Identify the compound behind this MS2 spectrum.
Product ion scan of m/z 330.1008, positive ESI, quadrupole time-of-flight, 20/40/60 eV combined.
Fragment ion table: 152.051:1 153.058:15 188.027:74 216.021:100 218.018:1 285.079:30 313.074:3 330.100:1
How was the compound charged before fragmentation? [M+H]+. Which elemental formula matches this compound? C17H16ClN3O2. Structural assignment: NC(=O)C1CCCN1C(=O)c1cc(-c2ccccn2)ccc1Cl.
